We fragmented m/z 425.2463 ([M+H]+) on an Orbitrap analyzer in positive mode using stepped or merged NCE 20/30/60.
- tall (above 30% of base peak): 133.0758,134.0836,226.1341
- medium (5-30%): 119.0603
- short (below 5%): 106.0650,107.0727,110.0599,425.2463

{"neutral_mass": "424.2375", "formula": "C26H28N6", "rdbe": "16", "class": "Organoheterocyclic compounds > Pyridines and derivatives > 2-pyridylmethylamines", "smiles": "c1ccc(CN(CCN(Cc2ccccn2)Cc2ccccn2)Cc2ccccn2)nc1", "name": "TPEN"}
